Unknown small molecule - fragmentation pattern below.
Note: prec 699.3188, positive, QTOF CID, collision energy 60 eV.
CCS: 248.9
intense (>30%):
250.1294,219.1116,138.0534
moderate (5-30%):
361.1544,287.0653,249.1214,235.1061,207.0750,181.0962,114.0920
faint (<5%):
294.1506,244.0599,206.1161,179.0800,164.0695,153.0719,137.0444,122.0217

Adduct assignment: [2M+Na]+. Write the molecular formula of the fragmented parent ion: C34H46F2N4NaO8+. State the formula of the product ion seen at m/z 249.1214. C11H18N2NaO3+. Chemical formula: C17H23FN2O4. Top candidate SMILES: COCC1(C(N)=O)CCCN1C(=O)C(C)(C)Oc1ccc(F)cc1.
